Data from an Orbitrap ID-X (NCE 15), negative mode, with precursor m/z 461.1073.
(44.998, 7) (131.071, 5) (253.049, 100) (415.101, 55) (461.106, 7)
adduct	[M+HCOO]-
neutral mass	416.1107
formula	C21H20O9
fragments	415.101 C21H19O9-, 253.049 C15H9O4-, 44.998 CHO2-
rdbe	12
class	Phenylpropanoids and polyketides > Isoflavonoids > Isoflavonoid O-glycosides
np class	Shikimates and Phenylpropanoids > Isoflavonoids
smiles	O=c1c(-c2ccc(O)cc2)coc2cc(OC3OC(CO)C(O)C(O)C3O)ccc12
name	Daidzin
